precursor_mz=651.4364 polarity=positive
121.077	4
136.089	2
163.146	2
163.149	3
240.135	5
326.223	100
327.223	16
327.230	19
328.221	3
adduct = [2M+H]+
neutral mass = 325.2154
formula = C20H27N3O
groups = amide, pyrimidine
smiles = CC12CC3CC(C)(C1)CC(C(=O)N1CCc4ncncc4C1)(C3)C2
instrument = Bruker timsTOF Pro 2
collision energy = 20/40/60 eV combined
